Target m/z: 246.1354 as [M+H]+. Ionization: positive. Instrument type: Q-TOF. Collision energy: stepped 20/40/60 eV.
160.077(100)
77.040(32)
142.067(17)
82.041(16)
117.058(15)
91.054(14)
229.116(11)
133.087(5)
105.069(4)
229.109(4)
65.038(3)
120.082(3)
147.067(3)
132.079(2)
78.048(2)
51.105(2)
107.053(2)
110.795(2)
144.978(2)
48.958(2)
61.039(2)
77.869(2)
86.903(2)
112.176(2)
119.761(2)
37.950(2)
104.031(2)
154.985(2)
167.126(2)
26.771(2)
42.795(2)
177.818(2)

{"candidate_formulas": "C12H15N5O (+1.9 ppm), C10H20N3O2P (-4.9 ppm), C11H19NO5 (+7.3 ppm); 8 CHNOPSFCl formulas within 10 ppm", "formula": "C12H15N5O", "smiles": "CC(C(=O)Nc1cccc(CN)c1)n1cncn1"}
